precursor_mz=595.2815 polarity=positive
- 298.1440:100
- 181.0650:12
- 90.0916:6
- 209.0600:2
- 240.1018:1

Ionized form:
[2M+H]+
MolecularFormula:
C18H19NO3
Rings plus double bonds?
10
Resolved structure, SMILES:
CC(CO)N(C)C(=O)Cc1cc2c(ccc3ccccc32)o1
Title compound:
N-(1-hydroxypropan-2-yl)-N-methyl-2-{naphtho[2,1-b]furan-2-yl}acetamide
Instrument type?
Bruker timsTOF Pro 2
Which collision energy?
stepped 20/40/60 eV
CCS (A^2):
225.7
